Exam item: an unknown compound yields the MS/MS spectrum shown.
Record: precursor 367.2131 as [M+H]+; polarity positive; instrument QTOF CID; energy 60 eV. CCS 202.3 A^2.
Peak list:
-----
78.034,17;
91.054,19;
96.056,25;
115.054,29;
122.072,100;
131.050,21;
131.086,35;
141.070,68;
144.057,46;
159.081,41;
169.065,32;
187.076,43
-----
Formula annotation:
C21H26N4O2
Structure, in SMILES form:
CC(C)c1ccc2c(c1)C1(CCO2)CC1C(=O)NC1CCc2ncnn2C1
